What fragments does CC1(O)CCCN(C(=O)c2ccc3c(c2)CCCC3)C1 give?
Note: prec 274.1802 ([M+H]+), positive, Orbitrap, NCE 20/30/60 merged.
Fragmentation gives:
# mass/charge;Int.;Ion
91.0538;27;C7H7+
116.0616;6;C9H8+
129.0694;7;C10H9+
131.0851;8;C10H11+
149.0956;12;
159.0802;100;C11H11O+
256.1698;29;C17H22NO+
274.1805;14;C17H24NO2+
